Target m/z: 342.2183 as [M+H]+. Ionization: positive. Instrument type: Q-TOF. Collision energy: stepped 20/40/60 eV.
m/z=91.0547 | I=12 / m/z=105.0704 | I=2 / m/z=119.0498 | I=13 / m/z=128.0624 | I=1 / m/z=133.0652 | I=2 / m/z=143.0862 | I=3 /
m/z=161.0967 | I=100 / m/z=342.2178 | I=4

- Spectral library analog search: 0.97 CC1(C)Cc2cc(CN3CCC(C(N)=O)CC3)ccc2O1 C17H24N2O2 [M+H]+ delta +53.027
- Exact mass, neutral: 341.2103
- Formulas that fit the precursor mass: C11H29FN7O2P (+1.7 ppm), C20H27N3O2 (+2.0 ppm), C17H31ClF3N (+3.8 ppm), C13H32FN5S2 (+7.9 ppm); 30 CHNOPSFCl formulas within 10 ppm
- Chemical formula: C20H27N3O2
- Which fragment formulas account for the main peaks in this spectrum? 161.0967 C11H13O+, 119.0498 C8H7O+, 91.0547 C7H7+
- Functional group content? secondary amine, benzene ring, imidazole
- Structure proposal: CCn1ccnc1C1OCCC1NCc1ccc2c(c1)CC(C)(C)O2
- Any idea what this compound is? (2S,3S)-N-[(2,2-dimethyl-2,3-dihydro-1-benzofuran-5-yl)methyl]-2-(1-ethyl-1H-imidazol-2-yl)oxolan-3-amine
